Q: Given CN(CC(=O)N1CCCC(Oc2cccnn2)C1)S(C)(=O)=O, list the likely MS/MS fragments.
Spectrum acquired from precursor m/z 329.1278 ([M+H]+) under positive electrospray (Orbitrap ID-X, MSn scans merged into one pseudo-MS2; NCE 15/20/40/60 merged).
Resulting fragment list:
Strong, > 30 % at m/z 44.049; 122.027; 233.095.
Medium, 5–30 % at m/z 67.054; 78.985; 84.081; 112.076; 154.110; 162.058; 179.048; 190.053.
Weak, ≤ 5 % at m/z 56.049; 58.029; 155.118; 167.048; 329.128.
